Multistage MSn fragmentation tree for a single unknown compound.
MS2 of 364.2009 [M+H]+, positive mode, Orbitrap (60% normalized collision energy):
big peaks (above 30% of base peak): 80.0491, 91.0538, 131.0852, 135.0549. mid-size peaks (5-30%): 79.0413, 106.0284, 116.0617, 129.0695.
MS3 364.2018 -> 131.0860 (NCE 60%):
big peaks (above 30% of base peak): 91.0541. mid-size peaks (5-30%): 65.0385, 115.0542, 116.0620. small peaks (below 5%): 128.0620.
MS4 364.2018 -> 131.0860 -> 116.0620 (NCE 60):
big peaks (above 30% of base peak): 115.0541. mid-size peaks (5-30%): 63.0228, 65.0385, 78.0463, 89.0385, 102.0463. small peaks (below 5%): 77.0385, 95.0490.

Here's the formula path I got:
C22H26N3O2+ -(C12H15N3O2)-> C10H11+ -(CH3)-> C9H8+
Top-ranked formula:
C22H25N3O2
What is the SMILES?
Cc1ccccc1C1(C(=O)NC2CCN(C(=O)c3ccncc3)CC2)CC1
